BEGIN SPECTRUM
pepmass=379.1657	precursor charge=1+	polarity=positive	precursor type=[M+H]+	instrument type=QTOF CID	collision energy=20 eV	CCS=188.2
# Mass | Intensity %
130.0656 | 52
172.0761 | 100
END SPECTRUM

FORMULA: C22H22N2O4
FRAGMENTS: 172.0761 C11H10NO+, 130.0656 C9H8N+
NAME: 2-[2-(2-acetyl-1,2-dihydroisoquinolin-1-yl)acetamido]-3-phenylpropanoic acid
SMILES: CC(=O)N1C=Cc2ccccc2C1CC(=O)NC(Cc1ccccc1)C(=O)O
